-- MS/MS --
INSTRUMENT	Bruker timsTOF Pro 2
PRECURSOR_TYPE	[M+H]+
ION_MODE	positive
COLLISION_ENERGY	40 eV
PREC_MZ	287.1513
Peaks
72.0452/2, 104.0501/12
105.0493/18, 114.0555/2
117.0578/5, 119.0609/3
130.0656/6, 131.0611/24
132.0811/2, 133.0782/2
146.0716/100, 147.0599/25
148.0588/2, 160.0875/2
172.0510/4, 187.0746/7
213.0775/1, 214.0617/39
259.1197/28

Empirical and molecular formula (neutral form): C15H18N4O2. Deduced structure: CCNC(=O)Cc1nc(C2(c3ccncc3)CCC2)no1. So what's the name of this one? N-ethyl-2-{3-[1-(pyridin-4-yl)cyclobutyl]-1,2,4-oxadiazol-5-yl}acetamide.
